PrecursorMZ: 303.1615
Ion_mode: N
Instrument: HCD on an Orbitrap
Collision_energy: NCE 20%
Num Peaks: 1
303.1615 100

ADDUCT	[M-H]-
NEUTRAL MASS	304.1688
CANDIDATE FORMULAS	C19H20N4 (-0.1 ppm), C11H21F5N4 (+0.5 ppm), C15H25FO5 (+0.6 ppm), C9H18F2N10 (+1.2 ppm), C16H29FS2 (-2.3 ppm); 9 CHNOPSFCl formulas within 5 ppm
FORMULA	C19H20N4
